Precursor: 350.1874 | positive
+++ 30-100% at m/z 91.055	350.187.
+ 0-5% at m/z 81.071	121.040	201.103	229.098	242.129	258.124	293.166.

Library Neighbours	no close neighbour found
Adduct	[M+H]+
Candidate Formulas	C10H26ClF2N7O2 (-1.0 ppm), C21H23N3O2 (+3.1 ppm), C18H24F5N (-7.9 ppm), C14H28N3O5P (+9.9 ppm); 38 CHNOPSFCl formulas within 10 ppm
Formula	C21H23N3O2
Fragments	229.098 C13H13N2O2+; 201.103 C12H13N2O+; 121.040 C6H5N2O+; 91.055 C7H7+; 81.071 C6H9+
Diagnostic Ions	91.055 = benzyl/tropylium
Smiles	CN(Cc1ccccc1)C(=O)c1ccc(NC(=O)C2(C)CC=CC2)nc1
Name	N-benzyl-N-methyl-6-(1-methylcyclopent-3-ene-1-amido)pyridine-3-carboxamide
Instrument	Bruker timsTOF Pro 2
Collision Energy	20/40/60 eV combined
Ccs	192.9
